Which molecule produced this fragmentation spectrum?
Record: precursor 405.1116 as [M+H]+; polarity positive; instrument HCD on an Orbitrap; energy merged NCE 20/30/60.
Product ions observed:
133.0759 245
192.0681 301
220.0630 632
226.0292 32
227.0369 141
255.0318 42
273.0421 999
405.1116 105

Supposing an [M+H]+ ion, M works out to 405.1116 - 1.0073 = 404.1043 Da.
Accurate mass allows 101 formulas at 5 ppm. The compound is C22H17ClN4O2 (+0.8 ppm, 16 rings plus double bonds).
Major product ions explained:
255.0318 C14H8ClN2O+, loss of C8H10N2O
227.0369 C13H8ClN2+, loss of C9H10N2O2
192.0681 C13H8N2+, loss of C9H10ClN2O2
133.0759 C8H9N2+, loss of C14H9ClN2O2
Pretty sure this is 3-(4-CHLOROPHENYL)-N-(4-ACETAMIDOPHENYL)IMIDAZO[1,2-A]PYRIDINE-2-CARBOXAMIDE, C22H17ClN4O2, SMILES c1cc(-c2c(C(=O)Nc3ccc(NC(C)=O)cc3)nc3ccccn23)ccc1Cl.
